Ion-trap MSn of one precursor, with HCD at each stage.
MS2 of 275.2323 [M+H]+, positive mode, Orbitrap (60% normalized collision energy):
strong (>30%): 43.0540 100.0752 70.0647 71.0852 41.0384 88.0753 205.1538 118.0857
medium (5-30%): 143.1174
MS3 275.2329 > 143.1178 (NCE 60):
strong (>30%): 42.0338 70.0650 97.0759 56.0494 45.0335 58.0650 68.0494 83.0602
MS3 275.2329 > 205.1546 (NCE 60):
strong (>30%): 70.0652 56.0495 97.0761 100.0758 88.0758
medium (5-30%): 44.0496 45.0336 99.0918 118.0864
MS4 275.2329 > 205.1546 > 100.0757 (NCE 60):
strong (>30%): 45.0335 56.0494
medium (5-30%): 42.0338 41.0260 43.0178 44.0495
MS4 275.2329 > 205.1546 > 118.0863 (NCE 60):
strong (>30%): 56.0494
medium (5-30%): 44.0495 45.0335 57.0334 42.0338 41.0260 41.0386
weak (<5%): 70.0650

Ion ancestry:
C14H31N2O3+ -(C7H16O2)-> C7H15N2O+
C14H31N2O3+ -(C5H10)-> C9H21N2O3+ -(C4H11NO2)-> C5H10NO+
C14H31N2O3+ -(C5H10)-> C9H21N2O3+ -(C4H9NO)-> C5H12NO2+
{"formula": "C14H30N2O3", "smiles": "CCC(C)(C)OCC(O)CN1CCN(CCO)CC1"}
